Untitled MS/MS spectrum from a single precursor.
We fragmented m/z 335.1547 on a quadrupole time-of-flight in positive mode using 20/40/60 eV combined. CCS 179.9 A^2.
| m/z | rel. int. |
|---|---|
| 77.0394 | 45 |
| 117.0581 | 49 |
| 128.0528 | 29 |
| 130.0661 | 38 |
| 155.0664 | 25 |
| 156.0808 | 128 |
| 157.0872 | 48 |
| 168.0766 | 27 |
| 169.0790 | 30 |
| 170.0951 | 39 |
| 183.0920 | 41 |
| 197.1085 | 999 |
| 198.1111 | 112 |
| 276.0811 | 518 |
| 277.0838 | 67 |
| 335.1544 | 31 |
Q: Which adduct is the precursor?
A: [M+H]+
Q: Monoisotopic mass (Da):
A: 334.1463
Q: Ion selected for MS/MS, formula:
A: C16H23N4O2S+
Q: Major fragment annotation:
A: 276.0811 C13H14N3O2S+, 197.1085 C13H13N2+, 183.0920 C12H11N2+, 77.0394 C6H5+
Q: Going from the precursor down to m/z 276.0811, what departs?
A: C3H9N
Q: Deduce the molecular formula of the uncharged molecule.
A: C16H22N4O2S
Q: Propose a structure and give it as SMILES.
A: CCN(C)S(=O)(=O)NCc1nn(-c2ccccc2)c2c1CCC2
